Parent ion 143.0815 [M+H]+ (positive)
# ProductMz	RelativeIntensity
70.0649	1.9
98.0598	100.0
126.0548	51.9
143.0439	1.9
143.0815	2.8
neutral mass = 142.0742
formula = C6H10N2O2
fragments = 126.0548 C6H8NO2+, 98.0598 C5H8NO+
smiles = NC(=O)CN1CCCC1=O
name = piracetam
instrument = Orbitrap ID-X
collision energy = NCE 15
